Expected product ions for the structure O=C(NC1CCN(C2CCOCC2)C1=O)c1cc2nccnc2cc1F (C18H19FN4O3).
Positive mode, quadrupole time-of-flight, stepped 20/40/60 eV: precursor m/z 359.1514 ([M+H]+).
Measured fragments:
strong (>30%): 359.1522 [C18H20FN4O3+] 175.0316 [C9H4FN2O+]
medium (5-30%): 341.1411 [C18H18FN4O2+] 147.0361 [C8H4FN2+] 168.1031 120.0254 84.0454 [C4H6NO+] 275.0951 [C13H12FN4O2+] 83.0503 [C5H7O+] 174.0474 [C9H5FN3+]
weak (<5%): 257.0846 [C13H10FN4O+] 86.0610 [C4H8NO+]
